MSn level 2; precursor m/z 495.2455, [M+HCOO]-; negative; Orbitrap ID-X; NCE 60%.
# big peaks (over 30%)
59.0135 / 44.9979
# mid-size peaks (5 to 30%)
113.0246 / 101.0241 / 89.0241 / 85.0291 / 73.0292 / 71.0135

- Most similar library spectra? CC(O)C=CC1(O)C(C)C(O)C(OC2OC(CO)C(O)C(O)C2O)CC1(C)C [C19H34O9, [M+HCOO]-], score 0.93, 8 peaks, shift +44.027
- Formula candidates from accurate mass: C12H32F2N10O6 (-0.3 ppm), C18H30F4N8O (-1.3 ppm), C21H38O10 (+1.8 ppm), C18H30N10O4 (+4.8 ppm), C16H35F4N6O2P (-4.9 ppm); 57 CHNOPSFCl formulas within 5 ppm
- So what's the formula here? C21H38O10
- Please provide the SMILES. CC(C)(OC1OC(CO)C(O)C(O)C1O)C1CCC(O)(CO)C2CC(O)C(C)(O)C2C1
- Identify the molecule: Atractyloside B
